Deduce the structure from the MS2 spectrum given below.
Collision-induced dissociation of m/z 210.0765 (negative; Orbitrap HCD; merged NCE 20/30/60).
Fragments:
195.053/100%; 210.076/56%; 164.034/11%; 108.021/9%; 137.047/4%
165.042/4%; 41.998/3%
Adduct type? [M-H]-. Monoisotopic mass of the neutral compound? 211.0845. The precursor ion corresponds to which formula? C10H12NO4-. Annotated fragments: 195.053 C9H9NO4-, 164.034 C8H6NO3-, 108.021 C6H4O2-. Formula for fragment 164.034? C8H6NO3-. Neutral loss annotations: CH3 (a methyl radical) to 195.053. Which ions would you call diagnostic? 41.998 = cyanate. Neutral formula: C10H13NO4. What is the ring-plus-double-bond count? 5. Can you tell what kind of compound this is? Benzenoids / Phenols. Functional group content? amide; phenol; alcohol; methoxy; benzene ring. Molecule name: Bryonamide B. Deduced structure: COc1cc(C(=O)NCCO)ccc1O.
